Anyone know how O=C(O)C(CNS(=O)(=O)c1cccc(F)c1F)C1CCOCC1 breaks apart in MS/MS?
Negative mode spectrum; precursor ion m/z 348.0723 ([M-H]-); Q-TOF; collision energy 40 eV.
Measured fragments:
peak_mz,Int.,Annotation
77.9657,17,NO2S-
113.0209,3,C6H3F2-
128.0319,16,
171.9875,22,C6H3FNO2S-
191.9937,100,C6H4F2NO2S-
CCS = 172.6
